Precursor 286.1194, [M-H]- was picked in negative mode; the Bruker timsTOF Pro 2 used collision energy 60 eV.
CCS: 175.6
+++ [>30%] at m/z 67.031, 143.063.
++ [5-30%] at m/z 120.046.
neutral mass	287.1270
fragments	143.063 C9H7N2-; 120.046 C7H6NO-; 67.031 C3H3N2-
formula	C15H17N3O3
smiles	CC(C)C(NC(=O)c1ccc(-n2ccnc2)cc1)C(=O)O
